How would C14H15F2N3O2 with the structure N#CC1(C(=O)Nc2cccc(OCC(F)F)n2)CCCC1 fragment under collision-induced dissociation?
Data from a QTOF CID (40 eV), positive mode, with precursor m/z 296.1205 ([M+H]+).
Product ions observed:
abundant [>30%]: m/z 201.0484 [C8H7F2N2O2+] / 158.0422 [C7H6F2NO+] / 94.0292 [C5H4NO+]
less abundant [5-30%]: m/z 200.0644 / 181.0418 [C8H6FN2O2+] / 137.0349 [C6H5N2O2+] / 119.0247 / 93.0214 [C5H3NO+]
Ion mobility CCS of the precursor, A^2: 170.2
